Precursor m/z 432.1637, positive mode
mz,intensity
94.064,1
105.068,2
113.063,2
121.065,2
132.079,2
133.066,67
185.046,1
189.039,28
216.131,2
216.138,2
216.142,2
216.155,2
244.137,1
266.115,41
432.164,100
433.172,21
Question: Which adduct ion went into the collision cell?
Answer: [M+Na]+
Question: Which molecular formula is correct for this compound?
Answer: C21H23N5O4
Question: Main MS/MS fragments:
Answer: 189.039 C6H6N4NaO2+, 133.066 C9H9O+
Question: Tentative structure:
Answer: Cc1cc(C)cc(C(=O)N2CCCC(c3nc(-c4cn(C)c(=O)[nH]c4=O)no3)C2)c1
Question: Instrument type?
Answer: Bruker timsTOF Pro 2
Question: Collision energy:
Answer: 40 eV
Question: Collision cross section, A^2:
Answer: 204.5
